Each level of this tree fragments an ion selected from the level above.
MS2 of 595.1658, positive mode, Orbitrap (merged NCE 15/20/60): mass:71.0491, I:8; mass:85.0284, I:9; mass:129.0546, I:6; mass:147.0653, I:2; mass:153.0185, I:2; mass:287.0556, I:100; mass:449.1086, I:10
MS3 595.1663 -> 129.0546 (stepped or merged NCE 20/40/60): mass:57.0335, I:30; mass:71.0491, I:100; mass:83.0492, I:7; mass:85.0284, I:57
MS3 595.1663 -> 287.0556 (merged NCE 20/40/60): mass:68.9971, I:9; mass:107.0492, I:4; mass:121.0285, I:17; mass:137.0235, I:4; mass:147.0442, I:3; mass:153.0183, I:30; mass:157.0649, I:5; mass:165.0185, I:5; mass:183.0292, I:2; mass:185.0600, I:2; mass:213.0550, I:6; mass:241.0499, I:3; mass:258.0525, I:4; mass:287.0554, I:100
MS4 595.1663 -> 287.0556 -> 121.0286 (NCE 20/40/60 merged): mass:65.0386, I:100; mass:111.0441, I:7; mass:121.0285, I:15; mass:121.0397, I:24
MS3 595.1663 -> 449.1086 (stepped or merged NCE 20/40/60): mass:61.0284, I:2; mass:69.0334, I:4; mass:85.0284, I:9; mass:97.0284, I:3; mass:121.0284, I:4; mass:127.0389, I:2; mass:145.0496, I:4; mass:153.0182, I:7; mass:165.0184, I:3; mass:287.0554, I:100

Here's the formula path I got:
C27H31O15+ -(C21H22O12)-> C6H9O3+
C27H31O15+ -(C12H20O9)-> C15H11O6+ -(C8H6O4)-> C7H5O2+
C27H31O15+ -(C6H10O4)-> C21H21O11+
{"adduct": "[M+H]+", "formula": "C27H30O15", "class": "Flavonoid glycosides", "smiles": "C1(OC2C(O)C(CO)OC(Oc3c(-c4ccc(O)cc4)oc4cc(O)cc(O)c4c3=O)C2O)OC(C)C(O)C(O)C1O", "name": "3''-O-L-Rhamnopyranosylastragalin"}
